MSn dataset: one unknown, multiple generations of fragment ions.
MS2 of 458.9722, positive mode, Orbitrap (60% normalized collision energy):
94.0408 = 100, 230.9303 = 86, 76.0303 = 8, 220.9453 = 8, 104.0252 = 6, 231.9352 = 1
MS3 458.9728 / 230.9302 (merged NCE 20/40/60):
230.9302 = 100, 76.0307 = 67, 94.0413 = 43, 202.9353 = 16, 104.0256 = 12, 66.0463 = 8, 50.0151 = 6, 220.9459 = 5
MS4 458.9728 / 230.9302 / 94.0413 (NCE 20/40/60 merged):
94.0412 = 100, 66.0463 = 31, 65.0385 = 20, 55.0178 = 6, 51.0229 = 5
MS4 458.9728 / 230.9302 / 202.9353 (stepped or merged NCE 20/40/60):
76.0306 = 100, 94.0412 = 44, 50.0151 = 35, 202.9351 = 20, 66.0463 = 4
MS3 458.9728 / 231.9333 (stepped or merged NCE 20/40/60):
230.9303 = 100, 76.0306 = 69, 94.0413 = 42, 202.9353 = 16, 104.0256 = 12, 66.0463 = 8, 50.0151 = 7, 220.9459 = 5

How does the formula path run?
C20H12IO5+, minus C13H8O4 gives C7H4IO+, minus CO gives C6H4I+
ADDUCT	[M+H]+
FORMULA	C20H11IO5
SMILES	c1cccc2c(=O)c(OC(=O)c3ccccc3I)c(-c3ccco3)oc12
